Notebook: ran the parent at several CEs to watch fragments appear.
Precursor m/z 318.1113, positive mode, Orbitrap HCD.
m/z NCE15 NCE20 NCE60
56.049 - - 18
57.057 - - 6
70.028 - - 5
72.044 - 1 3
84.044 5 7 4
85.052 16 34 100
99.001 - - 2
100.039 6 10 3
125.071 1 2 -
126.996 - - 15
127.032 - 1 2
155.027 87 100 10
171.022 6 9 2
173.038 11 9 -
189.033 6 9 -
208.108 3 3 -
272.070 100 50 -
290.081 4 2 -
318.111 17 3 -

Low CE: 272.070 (C10H14N3O4S+) most intense. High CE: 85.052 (C4H7NO+) most intense.
- Ionized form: [M+H]+
- Exercise: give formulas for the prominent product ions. 272.070 C10H14N3O4S+; 173.038 C6H9N2O2S+; 126.996 C4H3N2OS+; 85.052 C4H7NO+; 56.049 C3H6N+
- Molecular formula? C12H19N3O5S
- Give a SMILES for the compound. CCOC(=O)c1cn(CC)nc1S(=O)(=O)N1CCOCC1
